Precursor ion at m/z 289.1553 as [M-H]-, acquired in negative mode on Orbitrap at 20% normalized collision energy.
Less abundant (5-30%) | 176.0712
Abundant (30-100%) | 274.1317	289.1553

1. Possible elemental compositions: C14H24F2N2S (-0.9 ppm), C11H23ClN6O (+1.3 ppm), C16H22N2O3 (-1.6 ppm), C11H22F4N2O2 (+2.9 ppm), C16H25ClF2 (+4.5 ppm); 8 CHNOPSFCl formulas within 5 ppm
2. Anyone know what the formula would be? C16H22N2O3
3. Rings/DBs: 7
4. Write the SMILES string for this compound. C1CCC(=O)NC1C(=O)Nc1c(C)cc(OC)c(C)c1C
